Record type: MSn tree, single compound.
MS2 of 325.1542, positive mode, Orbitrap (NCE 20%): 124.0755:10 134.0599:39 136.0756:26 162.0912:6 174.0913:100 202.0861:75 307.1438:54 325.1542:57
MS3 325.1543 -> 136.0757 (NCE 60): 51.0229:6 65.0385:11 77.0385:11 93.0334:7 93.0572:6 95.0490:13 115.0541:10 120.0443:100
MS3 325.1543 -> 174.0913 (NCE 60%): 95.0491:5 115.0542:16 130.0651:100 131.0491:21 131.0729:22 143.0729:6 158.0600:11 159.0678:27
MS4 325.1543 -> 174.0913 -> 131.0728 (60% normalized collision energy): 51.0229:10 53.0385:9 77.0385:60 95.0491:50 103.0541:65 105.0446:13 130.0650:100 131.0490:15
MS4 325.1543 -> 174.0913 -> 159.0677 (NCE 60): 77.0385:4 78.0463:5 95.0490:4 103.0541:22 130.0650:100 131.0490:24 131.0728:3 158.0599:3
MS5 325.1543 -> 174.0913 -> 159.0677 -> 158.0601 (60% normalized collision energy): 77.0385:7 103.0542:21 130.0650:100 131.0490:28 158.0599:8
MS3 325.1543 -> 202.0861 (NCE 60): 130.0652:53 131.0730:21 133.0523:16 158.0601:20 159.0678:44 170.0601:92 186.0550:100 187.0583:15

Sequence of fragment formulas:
C19H21N2O3+ -(C11H11NO2)-> C8H10NO+
C19H21N2O3+ -(C8H9NO2)-> C11H12NO+ -(C2H3O)-> C9H9N+
C19H21N2O3+ -(C8H9NO2)-> C11H12NO+ -(CH3)-> C10H9NO+ -(H)-> C10H8NO+
C19H21N2O3+ -(C7H9NO)-> C12H12NO2+
Q: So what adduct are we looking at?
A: [M+H]+
Q: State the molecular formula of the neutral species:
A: C19H20N2O3
Q: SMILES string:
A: COc1ccccc1NC1C=CC(=O)C1Nc1ccccc1OC
